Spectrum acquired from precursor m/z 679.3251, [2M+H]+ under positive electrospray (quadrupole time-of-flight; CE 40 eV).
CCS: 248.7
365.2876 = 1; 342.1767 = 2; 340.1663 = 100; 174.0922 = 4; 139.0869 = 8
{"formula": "C19H21N3O3", "fragments": "340.1663 C19H22N3O3+, 174.0922 C11H12NO+, 139.0869 C7H11N2O+", "smiles": "C(C)Oc1cccc2[nH]cc(CC(=O)NCc3ccncc3OC)c12"}
